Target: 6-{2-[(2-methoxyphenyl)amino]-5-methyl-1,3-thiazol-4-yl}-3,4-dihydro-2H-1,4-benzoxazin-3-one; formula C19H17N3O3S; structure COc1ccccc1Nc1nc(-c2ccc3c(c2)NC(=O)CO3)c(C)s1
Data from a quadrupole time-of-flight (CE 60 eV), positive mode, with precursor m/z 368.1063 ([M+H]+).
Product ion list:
- 132.0691 <32>
- 133.0530 <43> "C8H7NO+"
- 146.0610 <100>
- 147.0590 <38>
- 158.0613 <91>
- 173.0718 <50>
- 175.0514 <73>
- 178.0319 <33>
- 187.0642 <89>
- 190.0332 <69> "C10H8NOS+"
- 201.0666 <55>
- 218.0291 <42>
- 220.0319 <43>
- 263.0819 <31>
- 292.1092 <38>
- 320.1046 <36>
CCS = 191.8
